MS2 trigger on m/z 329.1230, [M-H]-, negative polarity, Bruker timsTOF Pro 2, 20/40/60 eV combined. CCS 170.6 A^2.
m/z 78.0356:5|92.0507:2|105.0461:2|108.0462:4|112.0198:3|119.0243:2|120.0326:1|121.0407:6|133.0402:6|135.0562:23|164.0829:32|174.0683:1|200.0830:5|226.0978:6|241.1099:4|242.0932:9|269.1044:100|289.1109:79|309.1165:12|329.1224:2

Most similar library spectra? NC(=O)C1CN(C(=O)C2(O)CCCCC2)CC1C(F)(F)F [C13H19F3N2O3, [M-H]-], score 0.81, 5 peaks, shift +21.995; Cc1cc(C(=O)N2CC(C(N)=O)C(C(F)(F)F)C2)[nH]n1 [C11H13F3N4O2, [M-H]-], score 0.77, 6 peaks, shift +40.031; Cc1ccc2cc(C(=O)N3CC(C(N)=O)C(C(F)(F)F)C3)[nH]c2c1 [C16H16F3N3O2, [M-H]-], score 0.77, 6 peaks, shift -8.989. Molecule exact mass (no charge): 330.1304. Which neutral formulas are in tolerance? C14H17F3N4O2 (-0.3 ppm), C16H23FO4S (+0.5 ppm), C13H27FO4S2 (-9.7 ppm), C11H21ClF2N4O3 (+9.8 ppm); 56 CHNOPSFCl formulas within 10 ppm. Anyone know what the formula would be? C14H17F3N4O2. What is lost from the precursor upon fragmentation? FH (hydrogen fluoride) to 309.1165. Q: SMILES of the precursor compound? NC(=O)C1CN(CC(=O)NCc2cccnc2)CC1C(F)(F)F.
